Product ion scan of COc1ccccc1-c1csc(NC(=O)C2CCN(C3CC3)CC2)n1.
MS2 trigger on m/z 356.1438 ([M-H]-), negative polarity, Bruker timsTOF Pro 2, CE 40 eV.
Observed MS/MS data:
356.1410 3 C19H22N3O2S-
328.1141 31 C17H18N3O2S-
300.0857 2
192.1138 28
173.0175 23 C9H5N2S-
164.0827 100
147.9979 4
